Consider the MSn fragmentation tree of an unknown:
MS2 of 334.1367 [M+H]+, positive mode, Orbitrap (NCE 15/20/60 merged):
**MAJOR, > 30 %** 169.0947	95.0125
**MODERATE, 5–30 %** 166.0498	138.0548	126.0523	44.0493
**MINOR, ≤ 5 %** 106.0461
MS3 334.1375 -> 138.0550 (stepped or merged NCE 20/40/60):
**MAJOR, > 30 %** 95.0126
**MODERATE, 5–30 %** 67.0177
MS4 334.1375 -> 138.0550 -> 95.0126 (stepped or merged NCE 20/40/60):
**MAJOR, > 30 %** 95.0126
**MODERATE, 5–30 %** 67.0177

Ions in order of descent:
C14H19F3N3O3+ -(C7H11F3N2O)-> C7H8NO2+ -(C2H5N)-> C5H3O2+
Predicted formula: C14H18F3N3O3
Inferred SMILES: CC(NC(=O)c1ccoc1)C(=O)N1CCN(CC(F)(F)F)CC1
